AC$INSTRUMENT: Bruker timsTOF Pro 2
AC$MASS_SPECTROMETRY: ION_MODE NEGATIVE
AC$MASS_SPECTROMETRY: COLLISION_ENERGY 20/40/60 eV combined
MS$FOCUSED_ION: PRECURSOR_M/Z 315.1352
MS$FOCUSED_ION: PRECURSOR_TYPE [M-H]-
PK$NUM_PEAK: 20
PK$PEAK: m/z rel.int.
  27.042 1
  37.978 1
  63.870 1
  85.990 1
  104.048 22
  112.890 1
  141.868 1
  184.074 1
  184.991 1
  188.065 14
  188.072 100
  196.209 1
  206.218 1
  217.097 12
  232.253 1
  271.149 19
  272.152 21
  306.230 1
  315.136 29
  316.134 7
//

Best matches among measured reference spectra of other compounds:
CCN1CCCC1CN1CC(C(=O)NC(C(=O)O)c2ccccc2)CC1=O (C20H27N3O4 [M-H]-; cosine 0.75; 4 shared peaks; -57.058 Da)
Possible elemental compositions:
C17H20N2O4 (+0.5 ppm), C17H26ClFS (-1.0 ppm), C20H19F3 (-4.5 ppm), C15H17FN6O (-7.3 ppm); 47 CHNOPSFCl formulas within 10 ppm
Molecular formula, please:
C17H20N2O4
Characteristic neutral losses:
CO2 (carbon dioxide) to 271.149
What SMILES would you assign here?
O=C(O)c1cccc(CNC(=O)C2CC(=O)N(CC3CC3)C2)c1
